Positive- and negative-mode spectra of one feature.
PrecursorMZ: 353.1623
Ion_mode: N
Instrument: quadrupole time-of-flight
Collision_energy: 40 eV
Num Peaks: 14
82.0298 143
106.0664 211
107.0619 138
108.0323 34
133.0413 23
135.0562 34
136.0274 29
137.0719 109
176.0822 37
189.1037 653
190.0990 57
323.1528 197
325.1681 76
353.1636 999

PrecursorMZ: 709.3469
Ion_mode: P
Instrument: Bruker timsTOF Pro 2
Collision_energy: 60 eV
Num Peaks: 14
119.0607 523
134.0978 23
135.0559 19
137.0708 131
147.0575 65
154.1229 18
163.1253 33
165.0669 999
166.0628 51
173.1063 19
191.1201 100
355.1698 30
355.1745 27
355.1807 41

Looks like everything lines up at 354.1696 from 353.1623 as [M-H]-, 354.1698 from 709.3469 as [2M+H]+ neutral.
{"formula": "C19H22N4O3", "fragments": "from the [2M+H]+ precursor, 191.1201 C11H15N2O+, 166.0628 C7H8N3O2+, 165.0669 C8H9N2O2+, 147.0575 C8H7N2O+, 119.0607 C7H7N2+", "smiles": "O=C1CN(C(=O)c2c[nH]nc2C2CCOC2)CCN1c1ccc(C)cc1"}
